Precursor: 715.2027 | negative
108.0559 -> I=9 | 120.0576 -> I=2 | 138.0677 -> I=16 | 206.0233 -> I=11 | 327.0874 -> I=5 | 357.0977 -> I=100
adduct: [2M-H]-
formula: C15H14F4N4O2
precursor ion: C30H27F8N8O4-
groups: amide, benzene ring, trifluoromethyl, aryl fluoride
smiles: O=C(NCC1CCOC1c1ncn[nH]1)c1ccc(F)c(C(F)(F)F)c1
instrument: Bruker timsTOF Pro 2
collision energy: 60 eV
ccs: 249.9
